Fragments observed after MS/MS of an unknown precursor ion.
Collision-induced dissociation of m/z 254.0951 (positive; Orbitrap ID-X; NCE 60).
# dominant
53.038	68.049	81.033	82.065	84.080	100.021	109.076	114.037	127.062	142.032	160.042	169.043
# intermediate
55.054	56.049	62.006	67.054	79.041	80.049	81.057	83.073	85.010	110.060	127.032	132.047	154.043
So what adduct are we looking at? [M+H]+. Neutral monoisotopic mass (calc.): 253.0885. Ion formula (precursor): C11H16N3O2S+. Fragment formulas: 127.062 C6H9NO2+; 82.065 C5H8N+; 81.033 C5H5O+; 68.049 C4H6N+; 53.038 C4H5+. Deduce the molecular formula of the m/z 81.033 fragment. C5H5O+. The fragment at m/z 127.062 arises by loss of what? C5H7N2S. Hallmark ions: 84.080 = tetrahydropyridinium (piperidine type). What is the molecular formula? C11H15N3O2S. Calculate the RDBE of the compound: 6. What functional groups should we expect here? carboxylic acid; aniline nitrogen; piperidine. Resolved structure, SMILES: O=C(O)C1CCCN(c2nc(C3CC3)ns2)C1.
